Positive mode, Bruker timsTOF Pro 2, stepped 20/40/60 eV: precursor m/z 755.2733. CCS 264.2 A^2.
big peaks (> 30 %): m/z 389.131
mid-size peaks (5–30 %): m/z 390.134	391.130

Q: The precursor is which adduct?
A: [2M+Na]+
Q: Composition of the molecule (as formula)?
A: C18H23FN2O3S
